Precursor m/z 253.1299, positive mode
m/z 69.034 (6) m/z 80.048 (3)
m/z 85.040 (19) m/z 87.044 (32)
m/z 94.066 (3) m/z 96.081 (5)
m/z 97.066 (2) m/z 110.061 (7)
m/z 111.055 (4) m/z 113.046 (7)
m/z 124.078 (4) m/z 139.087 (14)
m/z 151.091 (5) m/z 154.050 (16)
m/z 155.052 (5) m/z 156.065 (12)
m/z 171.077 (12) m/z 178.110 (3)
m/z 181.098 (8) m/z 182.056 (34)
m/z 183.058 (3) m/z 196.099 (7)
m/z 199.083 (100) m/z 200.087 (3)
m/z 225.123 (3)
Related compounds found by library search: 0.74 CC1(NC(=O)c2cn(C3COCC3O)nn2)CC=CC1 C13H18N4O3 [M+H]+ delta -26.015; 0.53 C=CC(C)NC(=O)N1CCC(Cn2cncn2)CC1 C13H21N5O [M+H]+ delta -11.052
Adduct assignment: [M+H]+
Molecular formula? C11H16N4O3
Major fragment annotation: 199.083 C7H11N4O3+, 182.056 C7H8N3O3+, 113.046 C3H5N4O+, 87.044 C4H7O2+, 69.034 C4H5O+
Groups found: amide; alcohol
What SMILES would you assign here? CC=CCNC(=O)c1cn(C2COCC2O)nn1
Best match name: N-(but-2-en-1-yl)-1-[(3R,4S)-4-hydroxyoxolan-3-yl]-1H-1,2,3-triazole-4-carboxamide
Instrument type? Bruker timsTOF Pro 2
Collision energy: 20 eV
Collision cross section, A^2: 233.0
